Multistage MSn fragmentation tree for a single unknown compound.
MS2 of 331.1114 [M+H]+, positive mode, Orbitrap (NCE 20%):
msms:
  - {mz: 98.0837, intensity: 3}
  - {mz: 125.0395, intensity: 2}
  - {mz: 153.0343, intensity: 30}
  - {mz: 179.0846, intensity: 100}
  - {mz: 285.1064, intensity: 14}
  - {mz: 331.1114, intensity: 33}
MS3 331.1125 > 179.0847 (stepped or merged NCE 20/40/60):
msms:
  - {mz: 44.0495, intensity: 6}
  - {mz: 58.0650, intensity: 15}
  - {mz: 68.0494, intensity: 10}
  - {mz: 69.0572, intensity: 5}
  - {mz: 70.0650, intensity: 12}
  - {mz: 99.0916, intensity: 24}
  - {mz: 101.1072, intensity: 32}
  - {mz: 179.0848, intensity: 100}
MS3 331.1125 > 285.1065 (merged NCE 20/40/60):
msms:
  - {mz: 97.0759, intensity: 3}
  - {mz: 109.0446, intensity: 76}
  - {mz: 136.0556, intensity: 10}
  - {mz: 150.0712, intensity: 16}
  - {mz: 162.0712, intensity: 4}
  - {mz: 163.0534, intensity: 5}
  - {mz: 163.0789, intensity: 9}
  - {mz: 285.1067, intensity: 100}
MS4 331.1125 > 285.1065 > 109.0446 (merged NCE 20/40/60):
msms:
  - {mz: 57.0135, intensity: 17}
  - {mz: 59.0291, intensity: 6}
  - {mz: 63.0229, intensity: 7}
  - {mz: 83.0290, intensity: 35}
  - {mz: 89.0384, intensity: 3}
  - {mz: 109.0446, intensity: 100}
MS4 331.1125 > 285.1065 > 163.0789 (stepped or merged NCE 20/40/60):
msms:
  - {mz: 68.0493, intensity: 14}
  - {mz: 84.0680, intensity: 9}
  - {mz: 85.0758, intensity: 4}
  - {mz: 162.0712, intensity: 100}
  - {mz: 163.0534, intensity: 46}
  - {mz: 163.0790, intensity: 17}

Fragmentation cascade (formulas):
C14H20FN2O4S+ -(C8H5FO2)-> C6H15N2O2S+
C14H20FN2O4S+ -(CH2O2)-> C13H18FN2O2S+ -(C6H12N2O2S)-> C7H6F+
Formula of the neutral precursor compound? C14H19FN2O4S. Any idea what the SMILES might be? CS(=O)(=O)N1CCCN(C(C(=O)O)c2ccc(F)cc2)CC1.
